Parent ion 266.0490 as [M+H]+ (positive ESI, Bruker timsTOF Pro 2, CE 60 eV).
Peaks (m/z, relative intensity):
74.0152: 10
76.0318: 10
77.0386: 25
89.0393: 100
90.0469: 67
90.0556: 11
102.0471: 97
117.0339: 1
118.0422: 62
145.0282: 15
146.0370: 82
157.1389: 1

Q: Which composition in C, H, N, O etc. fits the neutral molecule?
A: C12H11NO4S
Q: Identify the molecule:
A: 2-oxo-N-(prop-2-en-1-yl)-2H-chromene-6-sulfonamide
Q: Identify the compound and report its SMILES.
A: C=CCNS(=O)(=O)c1ccc2oc(=O)ccc2c1
